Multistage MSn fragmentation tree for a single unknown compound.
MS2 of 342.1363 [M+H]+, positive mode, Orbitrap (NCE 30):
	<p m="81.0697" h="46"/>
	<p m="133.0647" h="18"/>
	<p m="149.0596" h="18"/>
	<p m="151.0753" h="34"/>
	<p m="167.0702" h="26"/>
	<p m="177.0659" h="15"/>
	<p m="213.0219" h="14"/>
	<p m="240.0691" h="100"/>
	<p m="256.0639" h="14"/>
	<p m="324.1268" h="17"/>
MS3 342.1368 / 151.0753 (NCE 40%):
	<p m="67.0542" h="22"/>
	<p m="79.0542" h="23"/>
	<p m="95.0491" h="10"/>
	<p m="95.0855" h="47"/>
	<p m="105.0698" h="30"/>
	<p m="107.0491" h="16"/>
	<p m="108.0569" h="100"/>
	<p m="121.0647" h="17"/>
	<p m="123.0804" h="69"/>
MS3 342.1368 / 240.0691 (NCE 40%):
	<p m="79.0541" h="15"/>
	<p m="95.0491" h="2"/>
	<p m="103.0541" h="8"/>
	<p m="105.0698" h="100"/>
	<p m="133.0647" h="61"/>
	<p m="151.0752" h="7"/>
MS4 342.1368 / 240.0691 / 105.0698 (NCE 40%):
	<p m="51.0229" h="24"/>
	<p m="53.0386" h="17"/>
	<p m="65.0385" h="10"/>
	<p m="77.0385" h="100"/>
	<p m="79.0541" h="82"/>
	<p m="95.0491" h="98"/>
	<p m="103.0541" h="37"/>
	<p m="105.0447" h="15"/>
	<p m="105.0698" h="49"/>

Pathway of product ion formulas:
C16H24NO5S+, minus C7H13NO3S gives C9H11O2+
C16H24NO5S+, minus C5H10O2 gives C11H14NO3S+, minus C3H5NO3S gives C8H9+
1. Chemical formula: C16H23NO5S
2. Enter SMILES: Cc1cc(C(=O)O)cc(S(=O)(=O)N(C)CC2CCCOC2)c1C
